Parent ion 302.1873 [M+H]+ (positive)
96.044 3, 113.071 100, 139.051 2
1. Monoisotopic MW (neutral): 301.1790
2. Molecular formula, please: C17H23N3O2
3. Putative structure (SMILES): Cc1cccc(C(C)(C)CNC(=O)NCc2cc(C)on2)c1
4. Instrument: Bruker timsTOF Pro 2
5. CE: 20 eV
